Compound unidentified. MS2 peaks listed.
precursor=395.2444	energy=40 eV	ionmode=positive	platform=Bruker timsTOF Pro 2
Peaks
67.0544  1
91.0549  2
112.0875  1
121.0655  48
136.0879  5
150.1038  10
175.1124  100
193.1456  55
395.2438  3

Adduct [M+H]+ -> M = 395.2444 - 1.0073 = 394.2371 Da
Of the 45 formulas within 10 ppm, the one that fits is C23H30N4O2 (+0.6 ppm, RDBE 11).
Peak-by-peak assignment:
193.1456 C10H17N4+, loss of C13H14O2
175.1124 C12H15O+, loss of C11H16N4O
150.1038 C8H12N3+, loss of C15H19NO2
136.0879 C7H10N3+, loss of C16H21NO2
121.0655 C8H9O+, loss of C15H22N4O
Spectrum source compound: n1nc(N2CCCN(C(=O)C3(c4cccc(OC)c4)CCCC3)CC2)ccc1C, C23H30N4O2.
